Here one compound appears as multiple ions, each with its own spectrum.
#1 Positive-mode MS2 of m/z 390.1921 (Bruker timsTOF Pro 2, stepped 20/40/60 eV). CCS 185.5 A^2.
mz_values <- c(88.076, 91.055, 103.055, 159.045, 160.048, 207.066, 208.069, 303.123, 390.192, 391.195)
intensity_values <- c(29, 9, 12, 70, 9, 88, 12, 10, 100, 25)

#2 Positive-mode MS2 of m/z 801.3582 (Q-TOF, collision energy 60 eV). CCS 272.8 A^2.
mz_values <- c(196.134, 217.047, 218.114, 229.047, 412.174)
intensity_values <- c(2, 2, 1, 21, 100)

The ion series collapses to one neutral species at 389.1848 from 390.1921 as [M+H]+, 389.1845 from 801.3582 as [2M+Na]+.
Formula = C21H27NO6
Fragments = from the [2M+Na]+ precursor, 412.174 C21H27NNaO6+, 229.047 C11H10NaO4+
Smiles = COc1c(C)c2c(c(O)c1CC=C(C)CCC(=O)N1CCOCC1)C(=O)OC2
